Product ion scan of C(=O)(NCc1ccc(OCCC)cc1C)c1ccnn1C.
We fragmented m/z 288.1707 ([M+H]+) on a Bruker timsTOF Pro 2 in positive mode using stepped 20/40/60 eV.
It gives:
abundant [> 30 %]: 121.065 [C8H9O+], 288.171 [C16H22N3O2+] | less abundant [5–30 %]: 77.039 [C6H5+], 91.055 [C7H7+], 109.040 [C5H5N2O+], 126.067 [C5H8N3O+], 163.112 [C11H15O+] | low abundance [≤ 5 %]: 138.067 [C6H8N3O+]
